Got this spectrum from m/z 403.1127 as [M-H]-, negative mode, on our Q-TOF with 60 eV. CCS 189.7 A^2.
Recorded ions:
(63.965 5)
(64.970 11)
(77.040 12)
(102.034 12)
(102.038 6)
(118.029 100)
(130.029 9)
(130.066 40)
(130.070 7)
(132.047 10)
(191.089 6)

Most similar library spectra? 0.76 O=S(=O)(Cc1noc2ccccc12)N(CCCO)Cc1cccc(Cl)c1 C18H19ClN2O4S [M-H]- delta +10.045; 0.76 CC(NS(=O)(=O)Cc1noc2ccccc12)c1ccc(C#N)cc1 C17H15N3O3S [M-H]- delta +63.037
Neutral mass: 404.1195
Empirical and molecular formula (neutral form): C23H20N2O3S
Functional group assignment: sulfonamide, benzene ring
Annotation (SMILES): O=S(=O)(Cc1noc2ccccc12)N1CCc2ccccc2C1c1ccccc1
